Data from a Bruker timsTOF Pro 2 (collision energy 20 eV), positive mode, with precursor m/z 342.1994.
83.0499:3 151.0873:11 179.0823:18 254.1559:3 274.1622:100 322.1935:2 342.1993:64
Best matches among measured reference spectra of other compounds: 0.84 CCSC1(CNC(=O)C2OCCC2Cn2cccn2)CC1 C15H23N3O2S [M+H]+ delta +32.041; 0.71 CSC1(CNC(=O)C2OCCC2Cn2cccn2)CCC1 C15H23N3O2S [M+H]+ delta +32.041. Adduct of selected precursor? [M+H]+. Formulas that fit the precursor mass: C12H31N5O2S2 (+0.6 ppm), C17H25F2N3O2 (+1.9 ppm), C15H24F5N3 (+9.0 ppm); 31 CHNOPSFCl formulas within 10 ppm. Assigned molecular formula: C17H25F2N3O2. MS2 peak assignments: 274.1622 C14H22F2NO2+; 179.0823 C9H11N2O2+. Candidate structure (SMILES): O=C(NCCC1CCC(F)(F)CC1)C1OCCC1Cn1cccn1.
